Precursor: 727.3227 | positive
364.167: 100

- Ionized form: [2M+H]+
- Give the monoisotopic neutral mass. 363.1583
- Provide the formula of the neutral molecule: C21H21N3O3
- Identify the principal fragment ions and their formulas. 364.167 C21H22N3O3+
- Which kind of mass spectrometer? Bruker timsTOF Pro 2
- Energy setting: 20 eV
- CCS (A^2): 258.4
